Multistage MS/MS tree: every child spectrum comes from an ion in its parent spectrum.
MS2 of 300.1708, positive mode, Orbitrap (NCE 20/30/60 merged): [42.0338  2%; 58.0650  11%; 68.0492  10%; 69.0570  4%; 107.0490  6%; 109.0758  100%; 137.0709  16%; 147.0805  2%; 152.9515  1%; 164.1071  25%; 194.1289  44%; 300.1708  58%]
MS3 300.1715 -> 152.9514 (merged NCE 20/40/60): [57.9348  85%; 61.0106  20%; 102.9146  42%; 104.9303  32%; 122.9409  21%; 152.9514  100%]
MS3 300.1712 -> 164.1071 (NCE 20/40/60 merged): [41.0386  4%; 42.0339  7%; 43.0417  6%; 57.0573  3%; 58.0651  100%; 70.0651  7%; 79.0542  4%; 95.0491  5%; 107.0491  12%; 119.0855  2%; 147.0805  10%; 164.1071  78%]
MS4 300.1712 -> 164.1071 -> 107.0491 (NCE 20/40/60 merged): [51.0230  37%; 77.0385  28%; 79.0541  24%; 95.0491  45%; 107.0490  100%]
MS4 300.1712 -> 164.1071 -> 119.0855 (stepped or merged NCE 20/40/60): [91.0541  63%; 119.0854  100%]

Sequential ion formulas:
C17H22N3O2+ -(C7H8N2O)-> C10H14NO+ -(C3H7N)-> C7H7O+
C17H22N3O2+ -(C7H8N2O)-> C10H14NO+ -(CH3NO)-> C9H11+
Adduct	[M+H]+
Formula	C17H21N3O2
Smiles	N1(C(=O)Cc2c(C)n[nH]c2C)Cc2ccccc2OC(C)C1
